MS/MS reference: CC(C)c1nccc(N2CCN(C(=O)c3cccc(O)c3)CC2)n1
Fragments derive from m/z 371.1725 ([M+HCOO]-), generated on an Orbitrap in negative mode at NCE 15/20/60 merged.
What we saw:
- intense: 325.1672 [C18H21N4O2-]
- moderate: 93.0341 [C6H5O-] 136.0875 [C7H10N3-] 162.0556 [C9H8NO2-] 162.1031 [C9H12N3-] 213.1028
- faint: 41.9981 [CNO-] 44.9977 135.0447 [C8H7O2-] 135.0923 [C8H11N2-] 146.0243 [C8H4NO2-]
